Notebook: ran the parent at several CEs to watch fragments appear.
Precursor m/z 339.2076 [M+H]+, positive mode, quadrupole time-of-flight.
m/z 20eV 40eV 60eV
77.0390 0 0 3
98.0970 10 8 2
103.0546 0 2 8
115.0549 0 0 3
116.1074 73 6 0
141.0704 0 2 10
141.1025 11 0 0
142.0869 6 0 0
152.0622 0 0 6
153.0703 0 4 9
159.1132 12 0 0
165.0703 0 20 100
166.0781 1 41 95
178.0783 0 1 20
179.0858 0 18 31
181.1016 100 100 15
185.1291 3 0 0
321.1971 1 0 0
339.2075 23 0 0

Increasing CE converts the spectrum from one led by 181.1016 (C14H13+) to one led by 165.0703 (C13H9+).
FRAGMENTS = 181.1016 C14H13+, 179.0858 C14H11+, 178.0783 C14H10+, 166.0781 C13H10+, 165.0703 C13H9+, 159.1132 C7H15N2O2+, 141.1025 C7H13N2O+, 116.1074 C6H14NO+
FORMULA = C21H26N2O2
SMILES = CC(NC(=O)N(C)CC1CC(O)C1)c1ccc(-c2ccccc2)cc1
